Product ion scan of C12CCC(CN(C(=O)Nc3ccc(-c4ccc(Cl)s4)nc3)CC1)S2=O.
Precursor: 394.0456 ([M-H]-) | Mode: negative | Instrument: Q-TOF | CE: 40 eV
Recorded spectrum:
85.0108:2 140.0537:39 173.0177:66 198.9966:23 208.9947:100 234.9740:14 344.0638:4
CCS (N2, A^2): 195.6
